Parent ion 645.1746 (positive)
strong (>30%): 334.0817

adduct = [2M+Na]+
formula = C15H18ClNO4
fragments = 334.0817 C15H18ClNNaO4+
instrument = Bruker timsTOF Pro 2
collision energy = 20 eV
ccs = 235.2
